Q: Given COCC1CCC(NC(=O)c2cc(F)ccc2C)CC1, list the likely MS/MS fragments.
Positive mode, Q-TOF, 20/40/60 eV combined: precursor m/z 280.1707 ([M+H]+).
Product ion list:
mz,intensity
83.030,7
95.086,28
109.046,49
111.061,12
137.040,100
154.067,48
248.146,10
280.171,21
CCS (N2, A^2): 163.4
